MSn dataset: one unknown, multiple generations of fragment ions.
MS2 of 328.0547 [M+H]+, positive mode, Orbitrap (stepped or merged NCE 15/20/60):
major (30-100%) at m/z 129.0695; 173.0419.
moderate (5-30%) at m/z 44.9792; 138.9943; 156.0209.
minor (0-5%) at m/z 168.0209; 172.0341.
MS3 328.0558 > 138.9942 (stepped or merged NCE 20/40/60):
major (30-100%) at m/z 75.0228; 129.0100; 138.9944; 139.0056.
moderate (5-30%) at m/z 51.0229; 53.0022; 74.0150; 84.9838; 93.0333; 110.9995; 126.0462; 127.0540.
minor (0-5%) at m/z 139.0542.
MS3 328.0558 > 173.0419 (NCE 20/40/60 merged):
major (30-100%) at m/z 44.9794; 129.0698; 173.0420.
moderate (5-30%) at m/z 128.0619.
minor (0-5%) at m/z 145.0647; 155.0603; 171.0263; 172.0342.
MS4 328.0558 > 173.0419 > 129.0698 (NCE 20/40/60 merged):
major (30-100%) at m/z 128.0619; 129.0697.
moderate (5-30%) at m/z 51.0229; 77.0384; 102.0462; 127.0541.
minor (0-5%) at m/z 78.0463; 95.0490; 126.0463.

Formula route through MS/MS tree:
C18H15ClNOS+ -(C11H11NS)-> C7H4ClO+
C18H15ClNOS+ -(C7H6ClNO)-> C11H9S+ -(CS)-> C10H9+
MolecularFormula:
C18H14ClNOS
Structure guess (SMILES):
O=C(NCc1ccccc1-c1ccsc1)c1cccc(Cl)c1
